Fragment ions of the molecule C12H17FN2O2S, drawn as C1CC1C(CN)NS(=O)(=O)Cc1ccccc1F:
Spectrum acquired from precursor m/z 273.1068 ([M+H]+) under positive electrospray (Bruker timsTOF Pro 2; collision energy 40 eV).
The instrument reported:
mz: [109.0455,84.0813,83.0298]
intensity: [1.00,0.16,0.07]
label: ["C7H6F+","C5H10N+",null]
